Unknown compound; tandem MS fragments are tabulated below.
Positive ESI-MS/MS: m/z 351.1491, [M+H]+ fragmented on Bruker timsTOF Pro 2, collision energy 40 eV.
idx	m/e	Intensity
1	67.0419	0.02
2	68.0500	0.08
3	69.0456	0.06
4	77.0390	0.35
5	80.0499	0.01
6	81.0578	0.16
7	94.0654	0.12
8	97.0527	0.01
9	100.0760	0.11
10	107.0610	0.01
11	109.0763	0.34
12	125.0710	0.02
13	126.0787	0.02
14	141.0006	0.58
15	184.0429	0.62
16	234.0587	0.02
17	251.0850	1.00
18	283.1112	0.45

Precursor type [M+H]+; M(neutral) = 351.1491 - 1.0073 = 350.1418 Da.
Of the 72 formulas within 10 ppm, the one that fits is C16H22N4O3S (+1.6 ppm, RDBE 8).
Candidate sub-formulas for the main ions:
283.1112 C13H19N2O3S+, loss of C3H4N2
251.0850 C12H15N2O2S+, loss of C4H8N2O
184.0429 C8H10NO2S+, loss of C8H13N3O
141.0006 C6H5O2S+, loss of C10H18N4O
77.0390 C6H5+, loss of C10H18N4O3S; phenyl
Verdict: COC1CC(c2ncc[nH]2)N(CCNS(=O)(=O)c2ccccc2)C1 (formula C16H22N4O3S).
